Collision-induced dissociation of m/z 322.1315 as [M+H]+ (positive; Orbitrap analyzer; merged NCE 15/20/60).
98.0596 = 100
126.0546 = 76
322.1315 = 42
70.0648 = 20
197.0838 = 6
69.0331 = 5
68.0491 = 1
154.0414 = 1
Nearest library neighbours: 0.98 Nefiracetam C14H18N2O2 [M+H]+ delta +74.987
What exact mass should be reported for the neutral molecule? 321.1244
Possible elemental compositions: C16H20ClN3O2 (-0.6 ppm), C7H22ClFN7O2P (-0.9 ppm), C11H20ClF4N3O (+3.5 ppm), C10H20F4N3O2P (+4.0 ppm), C13H21ClFN3O3 (-4.1 ppm); 20 CHNOPSFCl formulas within 5 ppm
Q: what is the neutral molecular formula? C16H20ClN3O2
PRECURSOR_FORMULA: C16H21ClN3O2+
Give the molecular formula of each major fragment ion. 197.0838 C10H14ClN2+; 126.0546 C6H8NO2+; 98.0596 C5H8NO+; 70.0648 C4H8N+; 69.0331 C4H5O+
Signature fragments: 70.0648 = pyrrolinium (proline/pyrrolidine immonium)
Q: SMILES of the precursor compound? O=C(CN1CCCC1=O)N1CCN(c2cccc(Cl)c2)CC1
